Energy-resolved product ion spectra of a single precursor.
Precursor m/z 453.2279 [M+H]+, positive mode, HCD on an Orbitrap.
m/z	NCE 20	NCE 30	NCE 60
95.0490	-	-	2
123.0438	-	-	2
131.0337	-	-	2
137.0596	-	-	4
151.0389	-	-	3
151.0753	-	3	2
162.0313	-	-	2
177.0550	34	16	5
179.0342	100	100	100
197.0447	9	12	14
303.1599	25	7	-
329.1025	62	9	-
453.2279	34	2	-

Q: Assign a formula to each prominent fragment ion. 329.1025 C18H17O6+; 303.1599 C18H23O4+; 179.0342 C9H7O4+; 177.0550 C10H9O3+
Formula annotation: C27H32O6
Canonical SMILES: C=C(C)C(CC=C(C)C)Cc1c(O)cc(OC)c2c1OC(c1ccc(O)cc1OC)CC2=O
What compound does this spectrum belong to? (2S)-2'-methoxykurarinone
Commonly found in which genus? Sophora
